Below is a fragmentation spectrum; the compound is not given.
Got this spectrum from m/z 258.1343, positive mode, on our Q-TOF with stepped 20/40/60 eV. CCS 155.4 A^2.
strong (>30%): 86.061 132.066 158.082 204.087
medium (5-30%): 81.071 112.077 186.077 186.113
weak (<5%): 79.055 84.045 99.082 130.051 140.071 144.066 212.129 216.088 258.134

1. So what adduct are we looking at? [M+H]+
2. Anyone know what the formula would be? C12H19NO5
3. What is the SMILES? CC(OCC1CC1)C(=O)N1CCOCC1C(=O)O
